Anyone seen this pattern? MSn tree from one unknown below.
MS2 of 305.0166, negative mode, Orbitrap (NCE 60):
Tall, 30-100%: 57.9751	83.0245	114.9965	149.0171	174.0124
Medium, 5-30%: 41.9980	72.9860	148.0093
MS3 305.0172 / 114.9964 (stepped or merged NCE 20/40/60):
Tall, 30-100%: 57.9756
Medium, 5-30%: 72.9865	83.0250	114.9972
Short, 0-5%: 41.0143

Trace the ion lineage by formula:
C12H9N4O2S2-, minus C9H6N2OS gives C3H3N2OS-
Adduct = [M-H]-
Formula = C12H10N4O2S2
Smiles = Cc1nnc(SCC(=O)Nc2nc3ccccc3s2)o1
